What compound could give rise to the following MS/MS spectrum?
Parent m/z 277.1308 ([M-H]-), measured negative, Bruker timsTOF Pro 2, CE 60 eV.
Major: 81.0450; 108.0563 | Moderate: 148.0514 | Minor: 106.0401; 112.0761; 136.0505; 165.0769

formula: C13H18N4O3
smiles: Cc1ncc(NC(=O)CN2CCCCC(O)C2=O)cn1
